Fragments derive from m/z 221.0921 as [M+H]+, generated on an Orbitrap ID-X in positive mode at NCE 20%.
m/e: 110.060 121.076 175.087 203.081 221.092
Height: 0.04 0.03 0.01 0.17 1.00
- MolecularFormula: C11H12N2O3
- Determine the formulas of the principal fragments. 203.081 C11H11N2O2+, 121.076 C7H9N2+, 110.060 C6H8NO+
- Which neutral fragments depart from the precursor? H2O (water) to 203.081
- Enter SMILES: O=C(O)C1CC(=O)N(Cc2ccccn2)C1
